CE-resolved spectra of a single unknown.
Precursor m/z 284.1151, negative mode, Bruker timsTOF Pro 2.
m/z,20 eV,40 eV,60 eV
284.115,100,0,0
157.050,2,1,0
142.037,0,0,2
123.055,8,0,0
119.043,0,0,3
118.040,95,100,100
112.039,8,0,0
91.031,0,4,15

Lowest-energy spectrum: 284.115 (C14H14N5O2-) on top. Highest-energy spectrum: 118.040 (C6H4N3-) on top.
Adduct: [M-H]-
Fragments: 118.040 C6H4N3-; 91.031 C5H3N2-
Formula: C14H15N5O2
Smiles: Cc1noc(C2OCCC2CNc2cnccc2C#N)n1
